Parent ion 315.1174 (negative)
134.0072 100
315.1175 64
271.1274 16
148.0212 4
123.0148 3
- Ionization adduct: [M-H]-
- Write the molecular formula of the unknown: C17H20N2O2S
- Structural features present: carboxylic acid; tertiary amine; benzene ring; pyrrolidine; thiazole
- Inferred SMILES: c1cccc2sc(CN3C(C(=O)O)CC4CCCCC43)nc12
- Annotated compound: 1-[(1,3-benzothiazol-2-yl)methyl]-octahydro-1H-indole-2-carboxylic acid
- MS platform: Bruker timsTOF Pro 2
- Which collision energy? stepped 20/40/60 eV
- CCS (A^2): 177.7
